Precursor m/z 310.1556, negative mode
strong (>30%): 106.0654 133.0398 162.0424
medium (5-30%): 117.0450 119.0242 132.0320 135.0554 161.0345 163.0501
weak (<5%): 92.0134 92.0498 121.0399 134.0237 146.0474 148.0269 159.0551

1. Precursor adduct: [M-H]-
2. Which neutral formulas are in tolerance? C10H25N5O4S (+0.5 ppm), C13H22ClN7 (+1.1 ppm), C18H21N3O2 (-1.6 ppm), C10H23ClFN7O (-2.5 ppm); 13 CHNOPSFCl formulas within 5 ppm
3. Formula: C18H21N3O2
4. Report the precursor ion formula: C18H20N3O2-
5. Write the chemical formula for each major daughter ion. 162.0424 C8H6N2O2-, 133.0398 C7H5N2O-, 106.0654 C7H8N-
6. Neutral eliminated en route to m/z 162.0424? C10H14N
7. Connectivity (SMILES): CN(CCCNc1cccc2c1NC(=O)CO2)c1ccccc1
8. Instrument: Orbitrap ID-X
9. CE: NCE 60%
